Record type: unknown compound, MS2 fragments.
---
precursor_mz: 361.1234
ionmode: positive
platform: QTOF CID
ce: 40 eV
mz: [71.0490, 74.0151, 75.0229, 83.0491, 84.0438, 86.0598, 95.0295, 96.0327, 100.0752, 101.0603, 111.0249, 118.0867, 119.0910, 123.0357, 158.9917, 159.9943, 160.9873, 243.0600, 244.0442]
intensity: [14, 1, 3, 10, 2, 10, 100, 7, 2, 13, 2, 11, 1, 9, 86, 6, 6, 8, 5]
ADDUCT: [M+H]+
FORMULA: C15H21FN2O5S
SMILES: O=C(CCCNS(=O)(=O)c1ccc(F)cc1)NC1(CO)CCOC1
